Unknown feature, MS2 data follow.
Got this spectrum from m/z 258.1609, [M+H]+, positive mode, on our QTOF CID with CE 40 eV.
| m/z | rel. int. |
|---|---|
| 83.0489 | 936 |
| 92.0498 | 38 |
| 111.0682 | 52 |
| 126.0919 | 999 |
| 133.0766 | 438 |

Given [M+H]+, one obtains M = 258.1609 - 1.0073 = 257.1536 Da.
formula_candidates=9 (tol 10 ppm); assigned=C15H19N3O; error=+3.2 ppm; rdbe=8
Major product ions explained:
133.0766 C8H9N2+, loss of C7H11NO
126.0919 C7H12NO+, loss of C8H8N2
111.0682 C6H9NO+, loss of C9H11N2
92.0498 C6H6N+, loss of C9H14N2O
83.0489 C5H7O+, loss of C10H13N3
Result: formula C15H19N3O, SMILES Cc1nc2ccccc2n1CCNC(=O)C1CC1C
